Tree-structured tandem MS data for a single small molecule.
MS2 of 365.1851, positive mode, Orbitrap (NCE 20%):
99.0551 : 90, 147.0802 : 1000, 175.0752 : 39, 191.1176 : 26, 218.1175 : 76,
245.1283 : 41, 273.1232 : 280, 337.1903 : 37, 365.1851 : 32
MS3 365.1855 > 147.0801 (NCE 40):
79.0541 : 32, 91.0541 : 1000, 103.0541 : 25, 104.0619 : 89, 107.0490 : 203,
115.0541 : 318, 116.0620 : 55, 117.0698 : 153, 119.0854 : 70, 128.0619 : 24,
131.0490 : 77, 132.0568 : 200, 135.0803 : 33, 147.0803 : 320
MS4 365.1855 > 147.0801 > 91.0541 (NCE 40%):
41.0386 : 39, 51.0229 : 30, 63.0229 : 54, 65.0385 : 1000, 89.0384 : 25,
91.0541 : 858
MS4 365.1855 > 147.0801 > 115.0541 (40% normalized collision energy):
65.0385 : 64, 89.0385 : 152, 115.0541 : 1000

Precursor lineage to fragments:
C22H25N2O3+ -(C12H14N2O2)-> C10H11O+ -(C3H4O)-> C7H7+
C22H25N2O3+ -(C12H14N2O2)-> C10H11O+ -(CH4O)-> C9H7+
{"adduct": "[M+H]+", "formula": "C22H24N2O3", "smiles": "COc1ccc2c(c1)C(C(=O)N1CCNC(=O)C1c1ccccc1C)CC2", "name": "4-(6-methoxy-2,3-dihydro-1H-indene-1-carbonyl)-3-(2-methylphenyl)piperazin-2-one"}
